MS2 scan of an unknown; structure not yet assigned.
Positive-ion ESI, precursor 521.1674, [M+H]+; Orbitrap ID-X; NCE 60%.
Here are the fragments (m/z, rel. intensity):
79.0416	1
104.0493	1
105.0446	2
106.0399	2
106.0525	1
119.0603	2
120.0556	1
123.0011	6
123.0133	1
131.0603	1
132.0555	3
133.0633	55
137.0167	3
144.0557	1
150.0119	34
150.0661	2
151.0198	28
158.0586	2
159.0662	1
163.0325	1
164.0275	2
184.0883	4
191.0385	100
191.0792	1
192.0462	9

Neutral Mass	520.1603
Formula	C27H28N4O3S2
Groups	sulfone, thioether, benzene ring, pyridine
Smiles	Cc1cc(OCc2nnc(SC3CCCC3)n2-c2cccnc2)ccc1-c1ccc(S(C)(=O)=O)cc1
